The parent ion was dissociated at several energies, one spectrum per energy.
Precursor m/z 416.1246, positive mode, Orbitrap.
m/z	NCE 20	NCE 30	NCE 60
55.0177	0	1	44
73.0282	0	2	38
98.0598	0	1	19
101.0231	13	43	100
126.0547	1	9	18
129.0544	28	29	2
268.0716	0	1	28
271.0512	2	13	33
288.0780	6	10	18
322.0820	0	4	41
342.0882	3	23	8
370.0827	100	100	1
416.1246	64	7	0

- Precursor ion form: [M+H]+
- Which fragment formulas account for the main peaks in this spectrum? 370.0827 C16H15F3N3O2S+; 342.0882 C15H15F3N3OS+; 322.0820 C15H14F2N3OS+; 271.0512 C12H10F3N2S+; 126.0547 C6H8NO2+; 98.0598 C5H8NO+; 73.0282 C3H5O2+; 55.0177 C3H3O+
- Empirical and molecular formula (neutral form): C18H20F3N3O3S
- What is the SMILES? CCOC(=O)CCC(=O)N1CCN(c2nc3c(C(F)(F)F)cccc3s2)CC1
